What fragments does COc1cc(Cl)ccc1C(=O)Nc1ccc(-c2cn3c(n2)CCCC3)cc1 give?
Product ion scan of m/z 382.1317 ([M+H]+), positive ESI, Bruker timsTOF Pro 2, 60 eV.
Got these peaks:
strong (>30%): 213.127 240.114
medium (5-30%): 169.006 186.115 198.067 199.074 212.119 366.101
CCS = 203.5
